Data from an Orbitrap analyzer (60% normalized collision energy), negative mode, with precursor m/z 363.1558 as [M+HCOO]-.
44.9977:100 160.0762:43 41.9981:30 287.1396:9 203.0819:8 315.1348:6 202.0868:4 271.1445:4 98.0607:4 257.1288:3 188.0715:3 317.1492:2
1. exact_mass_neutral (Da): 318.1580
2. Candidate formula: C17H22N2O4
3. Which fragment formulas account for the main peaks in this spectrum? 287.1396 C16H19N2O3-, 160.0762 C10H10NO-, 41.9981 CNO-
4. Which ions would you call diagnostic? 41.9981 = cyanate
5. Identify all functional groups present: amide, lactam, alcohol, benzene ring
6. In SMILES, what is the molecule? O=C(NC1(CO)CCOCC1)c1cccc(N2CCCC2=O)c1
